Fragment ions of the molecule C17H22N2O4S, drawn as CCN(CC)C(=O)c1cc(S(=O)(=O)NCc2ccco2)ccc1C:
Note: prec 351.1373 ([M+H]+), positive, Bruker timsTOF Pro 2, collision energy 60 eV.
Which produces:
81.034 : 100 (C5H5O+)
89.039 : 51 (C7H5+)
91.054 : 29 (C7H7+)
117.034 : 15 (C8H5O+)
118.041 : 18 (C8H6O+)
119.049 : 21 (C8H7O+)
144.081 : 14 (C10H10N+)
174.092 : 17 (C11H12NO+)
CCS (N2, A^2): 176.0
